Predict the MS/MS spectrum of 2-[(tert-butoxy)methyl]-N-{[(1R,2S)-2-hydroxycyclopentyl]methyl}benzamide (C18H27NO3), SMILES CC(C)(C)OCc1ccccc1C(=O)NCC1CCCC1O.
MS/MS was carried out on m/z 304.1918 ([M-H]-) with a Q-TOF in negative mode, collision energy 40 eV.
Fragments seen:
132.0458  100 "C8H6NO-"
102.0345  6 "C7H4N-"
131.0371  6 "C8H5NO-"
120.0461  5 "C7H6NO-"
116.0508  3 "C8H6N-"
83.0505  3 "C5H7O-"
218.1191  2 "C13H16NO2-"
Collision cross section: 180.3
